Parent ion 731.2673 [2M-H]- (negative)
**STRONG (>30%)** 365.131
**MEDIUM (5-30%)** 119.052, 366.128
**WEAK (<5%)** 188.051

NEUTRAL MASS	366.1380
FORMULA	C21H19FN2O3
PRECURSOR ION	C42H37F2N4O6-
FRAGMENTS	365.131 C21H18FN2O3-
GROUPS	amide; phenol; benzene ring; piperidine; aryl fluoride
SMILES	O=C(c1cc(-c2cccc(F)c2)no1)N1CCC(c2ccc(O)cc2)CC1
INSTRUMENT	Bruker timsTOF Pro 2
COLLISION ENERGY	20/40/60 eV combined
CCS	282.8
